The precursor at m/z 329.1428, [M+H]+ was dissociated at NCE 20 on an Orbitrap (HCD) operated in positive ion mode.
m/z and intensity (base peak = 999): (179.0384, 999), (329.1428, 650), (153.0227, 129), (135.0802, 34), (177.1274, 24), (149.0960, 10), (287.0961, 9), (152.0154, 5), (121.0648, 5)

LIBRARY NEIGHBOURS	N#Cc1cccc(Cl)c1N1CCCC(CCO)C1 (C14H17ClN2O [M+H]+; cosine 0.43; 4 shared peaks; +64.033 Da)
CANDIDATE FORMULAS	C17H20N4OS (-0.8 ppm), C11H19F3N4O4 (-1.0 ppm), C14H27ClFO3P (-4.6 ppm); 22 CHNOPSFCl formulas within 5 ppm
FORMULA	C17H20N4OS
PRECURSOR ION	C17H21N4OS+
FRAGMENTS	179.0384 C7H7N4S+; 153.0227 C5H5N4S+; 135.0802 C9H11O+
RDBE	10
SMILES	Cc1ccc(C(C)C)c(OCCSc2ncnc3nc[nH]c23)c1
